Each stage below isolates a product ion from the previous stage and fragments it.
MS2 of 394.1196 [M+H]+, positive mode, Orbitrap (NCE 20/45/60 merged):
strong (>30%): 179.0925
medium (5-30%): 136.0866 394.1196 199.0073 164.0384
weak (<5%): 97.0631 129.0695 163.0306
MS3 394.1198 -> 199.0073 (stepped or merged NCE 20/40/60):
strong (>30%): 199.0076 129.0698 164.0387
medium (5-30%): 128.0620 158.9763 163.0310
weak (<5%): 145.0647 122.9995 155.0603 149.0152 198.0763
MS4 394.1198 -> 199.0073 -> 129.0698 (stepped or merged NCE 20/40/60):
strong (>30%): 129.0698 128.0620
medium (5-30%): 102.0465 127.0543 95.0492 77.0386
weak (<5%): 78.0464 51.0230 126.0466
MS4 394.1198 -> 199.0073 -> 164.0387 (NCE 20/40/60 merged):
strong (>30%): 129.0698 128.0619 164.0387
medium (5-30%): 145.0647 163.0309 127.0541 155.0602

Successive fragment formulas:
C18H22Cl2N5O+ -(C8H13N5O)-> C10H9Cl2+ -(Cl2)-> C10H9+
C18H22Cl2N5O+ -(C8H13N5O)-> C10H9Cl2+ -(Cl)-> C10H9Cl+
- Proposed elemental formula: C18H21Cl2N5O
- Inferred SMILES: Cc1nc2n(n1)CC(NC(=O)N1CCCC1c1ccc(Cl)c(Cl)c1)CC2
